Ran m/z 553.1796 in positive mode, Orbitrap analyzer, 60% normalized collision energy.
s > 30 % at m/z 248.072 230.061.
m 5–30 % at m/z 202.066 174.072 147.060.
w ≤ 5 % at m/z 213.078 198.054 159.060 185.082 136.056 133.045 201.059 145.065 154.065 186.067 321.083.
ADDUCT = [M+H]+
FORMULA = C30H22F2N6O3
NAME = Merestinib
SMILES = Cc1ccc(C(=O)Nc2ccc(Oc3cc4cnn(C)c4cc3-c3cn[nH]c3)c(F)c2)c(=O)n1-c1ccc(F)cc1
